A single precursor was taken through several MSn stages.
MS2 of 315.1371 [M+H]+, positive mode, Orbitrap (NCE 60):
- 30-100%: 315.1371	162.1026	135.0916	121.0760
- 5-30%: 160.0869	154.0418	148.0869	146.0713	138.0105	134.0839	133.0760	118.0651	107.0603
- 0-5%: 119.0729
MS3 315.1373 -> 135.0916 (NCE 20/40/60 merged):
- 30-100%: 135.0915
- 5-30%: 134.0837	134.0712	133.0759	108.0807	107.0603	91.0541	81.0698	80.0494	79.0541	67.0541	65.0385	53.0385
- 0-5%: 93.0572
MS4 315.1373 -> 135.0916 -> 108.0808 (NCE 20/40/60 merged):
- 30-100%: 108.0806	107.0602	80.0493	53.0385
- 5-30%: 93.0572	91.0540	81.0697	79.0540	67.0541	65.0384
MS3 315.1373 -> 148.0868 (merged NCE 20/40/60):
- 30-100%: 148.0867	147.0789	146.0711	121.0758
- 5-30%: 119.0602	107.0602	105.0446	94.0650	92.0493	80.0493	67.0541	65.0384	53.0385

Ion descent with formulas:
C17H20ClN4+ -(C9H10ClN)-> C8H10N3+
formula: C17H19ClN4
smiles: Clc1cccc(N2CCN(c3ncnc4c3CCC4)CC2)c1
